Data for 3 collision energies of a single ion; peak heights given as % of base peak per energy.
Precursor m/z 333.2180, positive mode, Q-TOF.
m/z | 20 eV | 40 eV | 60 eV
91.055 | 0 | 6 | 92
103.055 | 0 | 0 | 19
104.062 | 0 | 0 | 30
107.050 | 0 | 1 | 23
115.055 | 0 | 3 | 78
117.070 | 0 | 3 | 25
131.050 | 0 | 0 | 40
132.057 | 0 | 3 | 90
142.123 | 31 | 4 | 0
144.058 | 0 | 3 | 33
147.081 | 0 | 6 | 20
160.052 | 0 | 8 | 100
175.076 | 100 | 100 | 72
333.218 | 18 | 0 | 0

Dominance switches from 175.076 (C11H11O2+) to 160.052 (C10H8O2+) across the collision energy range.
adduct	[M+H]+
fragments	175.076 C11H11O2+, 160.052 C10H8O2+, 147.081 C10H11O+, 144.058 C10H8O+, 142.123 C8H16NO+, 132.057 C9H8O+, 131.050 C9H7O+, 117.070 C9H9+
formula	C19H28N2O3
smiles	COc1cccc2cc(C(C)NCC3(N(C)C)CCOCC3)oc12
